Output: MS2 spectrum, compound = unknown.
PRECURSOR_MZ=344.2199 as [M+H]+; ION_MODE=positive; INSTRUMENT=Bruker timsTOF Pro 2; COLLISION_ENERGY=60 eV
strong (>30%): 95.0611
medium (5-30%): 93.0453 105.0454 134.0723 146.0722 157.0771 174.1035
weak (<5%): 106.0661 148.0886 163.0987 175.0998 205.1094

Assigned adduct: [M+H]+. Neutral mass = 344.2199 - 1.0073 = 343.2126 Da.
Within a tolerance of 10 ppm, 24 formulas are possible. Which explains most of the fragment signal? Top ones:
C17H25N7O +1.6 ppm, 100%
C14H26FN7O2 -1.7 ppm, 86%
C15H30N5O2P -3.2 ppm, 84%
The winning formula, C17H25N7O, shows a +1.6 ppm deviation and RDBE 9.
Product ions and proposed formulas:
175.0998 C9H11N4+, loss of C8H15N3O
174.1035 C10H12N3+, loss of C7H14N4O
157.0771 C10H9N2+, loss of C7H17N5O
148.0886 C8H10N3+, loss of C9H16N4O
146.0722 C8H8N3+, loss of C9H18N4O
134.0723 C7H8N3+, loss of C10H18N4O
105.0454 C6H5N2+, loss of C11H21N5O
95.0611 C5H7N2+, loss of C12H19N5O
93.0453 C5H5N2+, loss of C12H21N5O
Rough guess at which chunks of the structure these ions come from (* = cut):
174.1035 *c1nc(C)c(C)c(N2CCC(*)C2)n1
105.0454 *c1nc(*)c(C)c(C)n1
95.0611 *Cc1ccn(C)n1
93.0453 *Cc1ccn(C)n1
Record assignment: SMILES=CNC(=O)c1nc(C)c(C)c(N2CCC(NCc3ccn(C)n3)C2)n1; formula=C17H25N7O
